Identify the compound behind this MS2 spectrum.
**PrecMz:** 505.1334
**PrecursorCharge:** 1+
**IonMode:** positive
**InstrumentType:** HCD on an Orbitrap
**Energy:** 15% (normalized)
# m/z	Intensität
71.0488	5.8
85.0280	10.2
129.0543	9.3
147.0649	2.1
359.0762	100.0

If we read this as [M+H]+, the neutral should be 505.1334 - 1.0073 = 504.1261 Da.
Neutral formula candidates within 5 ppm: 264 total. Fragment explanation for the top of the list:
C16H28N2O14S 0.0 ppm, 100%
C14H22F2N6O12 -0.5 ppm, 100%
C24H24O12 -1.3 ppm, 100%
Result: C24H24O12 (-1.3 ppm, RDBE 13). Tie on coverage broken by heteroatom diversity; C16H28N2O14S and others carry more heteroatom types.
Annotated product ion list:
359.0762 C18H15O8+, loss of an anhydro-deoxyhexose (C6H10O4)
129.0543 C6H9O3+, loss of C18H16O9
85.0280 C4H5O2+, loss of C20H20O10
71.0488 C4H7O+, loss of C20H18O11
Which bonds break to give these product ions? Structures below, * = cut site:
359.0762 *Oc1c(-c2ccc(O)cc2)oc2c(OC(C)=O)c(OC)cc(O)c2c1=O
85.0280 *C(C)C(O)C(*)O
Formula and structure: C24H24O12; COc1cc(O)c2c(=O)c(OC3OC(C)C(O)C(O)C3O)c(-c3ccc(O)cc3)oc2c1OC(C)=O
What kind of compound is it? Flavonoid glycosides
